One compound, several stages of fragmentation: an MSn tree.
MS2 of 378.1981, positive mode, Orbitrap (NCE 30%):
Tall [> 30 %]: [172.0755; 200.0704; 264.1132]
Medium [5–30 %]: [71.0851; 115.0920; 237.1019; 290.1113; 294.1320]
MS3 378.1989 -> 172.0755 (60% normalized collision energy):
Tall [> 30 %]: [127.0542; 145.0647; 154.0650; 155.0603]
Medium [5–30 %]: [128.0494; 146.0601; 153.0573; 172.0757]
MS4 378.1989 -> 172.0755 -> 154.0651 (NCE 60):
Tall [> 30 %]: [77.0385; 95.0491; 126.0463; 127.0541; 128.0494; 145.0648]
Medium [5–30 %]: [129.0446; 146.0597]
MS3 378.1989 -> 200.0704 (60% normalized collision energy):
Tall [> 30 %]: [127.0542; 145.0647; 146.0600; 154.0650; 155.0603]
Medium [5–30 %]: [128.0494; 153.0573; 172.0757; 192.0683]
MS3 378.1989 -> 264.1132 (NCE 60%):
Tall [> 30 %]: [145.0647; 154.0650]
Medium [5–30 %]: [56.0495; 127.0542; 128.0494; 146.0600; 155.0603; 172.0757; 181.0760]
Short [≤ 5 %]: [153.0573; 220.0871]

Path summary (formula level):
C21H25BN3O3+ -(C5H11BO2)-> C16H14N3O+
Question: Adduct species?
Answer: [M+H-2H2O]+
Question: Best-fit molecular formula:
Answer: C21H28BN3O5
Question: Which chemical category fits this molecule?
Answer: Amino acids, peptides, and analogues
Question: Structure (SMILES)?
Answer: CC(C)CC(NC(=O)C(NC(=O)c1cccc(-c2ccccc2)n1)C(C)O)B(O)O
Question: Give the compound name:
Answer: Delanzomib
